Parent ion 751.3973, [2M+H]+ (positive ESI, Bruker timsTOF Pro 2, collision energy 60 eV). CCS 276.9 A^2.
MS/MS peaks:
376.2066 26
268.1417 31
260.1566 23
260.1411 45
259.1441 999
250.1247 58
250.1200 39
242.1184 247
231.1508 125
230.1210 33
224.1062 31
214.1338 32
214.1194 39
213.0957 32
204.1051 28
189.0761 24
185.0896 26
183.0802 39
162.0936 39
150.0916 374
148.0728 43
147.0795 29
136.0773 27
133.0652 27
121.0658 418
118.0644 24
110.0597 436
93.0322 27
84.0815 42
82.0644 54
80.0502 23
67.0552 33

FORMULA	C23H25N3O2
SMILES	COc1ccc(C(CNC(=O)C23CC(CN2)C3)c2c[nH]c3ccccc23)cc1
